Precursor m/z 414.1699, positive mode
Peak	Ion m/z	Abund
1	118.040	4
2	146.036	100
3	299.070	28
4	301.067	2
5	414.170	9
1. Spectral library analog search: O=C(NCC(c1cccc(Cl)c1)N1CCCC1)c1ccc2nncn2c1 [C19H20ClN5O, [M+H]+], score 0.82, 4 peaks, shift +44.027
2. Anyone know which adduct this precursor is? [M+H]+
3. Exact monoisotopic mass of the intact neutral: 413.1619
4. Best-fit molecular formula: C21H24ClN5O2
5. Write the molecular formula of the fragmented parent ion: C21H25ClN5O2+
6. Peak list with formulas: 299.070 C15H12ClN4O+; 146.036 C7H4N3O+; 118.040 C6H4N3+
7. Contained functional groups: amide; tertiary amine; benzene ring; morpholine; pyrazole; pyrimidine; aryl chloride
8. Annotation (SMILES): CC1(C)CN(C(CNC(=O)c2cnn3cccnc23)c2ccc(Cl)cc2)CCO1
9. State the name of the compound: N-[2-(4-chlorophenyl)-2-(2,2-dimethylmorpholin-4-yl)ethyl]pyrazolo[1,5-a]pyrimidine-3-carboxamide
10. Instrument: Bruker timsTOF Pro 2
11. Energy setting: stepped 20/40/60 eV
12. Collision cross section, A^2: 201.1
